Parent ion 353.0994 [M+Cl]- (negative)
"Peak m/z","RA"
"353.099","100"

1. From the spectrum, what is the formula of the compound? C13H17F3N4O2
2. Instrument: Orbitrap ID-X
3. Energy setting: stepped or merged NCE 15/20/60
